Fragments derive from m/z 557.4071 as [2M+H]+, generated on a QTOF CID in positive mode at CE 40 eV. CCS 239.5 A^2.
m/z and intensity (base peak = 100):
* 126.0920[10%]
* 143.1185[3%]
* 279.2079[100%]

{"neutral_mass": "278.1994", "precursor_ion": "C32H53N4O4+", "formula": "C16H26N2O2", "smiles": "O=C(CC1CC2CCC1C2)N1CC(N2CCC(O)C2)C1", "name": "2-{bicyclo[2.2.1]heptan-2-yl}-1-{3-[(3R)-3-hydroxypyrrolidin-1-yl]azetidin-1-yl}ethan-1-one"}
